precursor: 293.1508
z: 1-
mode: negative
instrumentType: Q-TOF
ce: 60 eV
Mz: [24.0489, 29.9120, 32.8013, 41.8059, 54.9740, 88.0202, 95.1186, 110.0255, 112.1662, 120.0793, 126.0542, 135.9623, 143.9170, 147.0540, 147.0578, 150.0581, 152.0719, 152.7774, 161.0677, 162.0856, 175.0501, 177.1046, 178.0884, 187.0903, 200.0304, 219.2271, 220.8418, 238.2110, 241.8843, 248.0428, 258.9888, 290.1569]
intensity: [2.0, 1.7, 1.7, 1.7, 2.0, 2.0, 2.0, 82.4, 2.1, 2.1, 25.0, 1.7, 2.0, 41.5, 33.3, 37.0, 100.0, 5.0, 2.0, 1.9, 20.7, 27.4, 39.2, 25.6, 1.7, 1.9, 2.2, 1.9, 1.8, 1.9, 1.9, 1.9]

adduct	[M-H]-
candidate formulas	C15H22N2O4 (+0.4 ppm), C13H24F2N2OS (+1.1 ppm), C8H22N8O2S (-1.9 ppm), C8H19FN8O3 (+5.6 ppm); 21 CHNOPSFCl formulas within 10 ppm
formula	C15H22N2O4
precursor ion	C15H21N2O4-
groups	carboxylic acid; amide; piperidine
name	(2R)-1-[3-(pentan-3-yl)-1,2-oxazole-5-carbonyl]piperidine-2-carboxylic acid
smiles	CCC(CC)c1cc(C(=O)N2CCCCC2C(=O)O)on1
